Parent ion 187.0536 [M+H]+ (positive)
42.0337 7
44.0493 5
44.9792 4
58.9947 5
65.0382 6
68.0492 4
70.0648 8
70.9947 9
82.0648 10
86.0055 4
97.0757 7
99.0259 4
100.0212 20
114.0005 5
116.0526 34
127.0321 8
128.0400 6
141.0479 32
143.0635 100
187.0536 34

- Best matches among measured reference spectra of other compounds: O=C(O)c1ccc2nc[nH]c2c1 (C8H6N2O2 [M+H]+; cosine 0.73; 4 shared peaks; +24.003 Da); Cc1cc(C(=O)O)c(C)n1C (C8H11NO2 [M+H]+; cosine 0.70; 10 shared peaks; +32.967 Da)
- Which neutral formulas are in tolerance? C7H10N2O2S (+0.1 ppm), C5H4F2N6 (-1.2 ppm), C7H7F5 (-2.5 ppm), C5H12FO4P (+3.2 ppm); 6 CHNOPSFCl formulas within 5 ppm
- Proposed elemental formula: C7H10N2O2S
- Determine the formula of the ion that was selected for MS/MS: C7H11N2O2S+
- What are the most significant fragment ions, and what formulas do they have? 143.0635 C6H11N2S+; 141.0479 C6H9N2S+; 127.0321 C5H7N2S+; 100.0212 C4H6NS+; 70.0648 C4H8N+
- Predicted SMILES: CN(C)C(C(=O)O)c1cscn1
- Instrument: Orbitrap ID-X
- Collision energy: merged NCE 15/20/30/60
